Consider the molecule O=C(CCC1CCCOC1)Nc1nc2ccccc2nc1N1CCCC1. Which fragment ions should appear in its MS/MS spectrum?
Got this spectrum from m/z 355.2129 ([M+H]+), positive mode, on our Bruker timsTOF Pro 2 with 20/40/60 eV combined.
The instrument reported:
[97.066,21] "C6H9O+" | [119.061,4] | [129.045,5] "C8H5N2+" | [146.072,28] "C8H8N3+" | [198.103,6] "C12H12N3+" | [215.130,50] "C12H15N4+" | [355.214,100] "C20H27N4O2+"
CCS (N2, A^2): 190.1
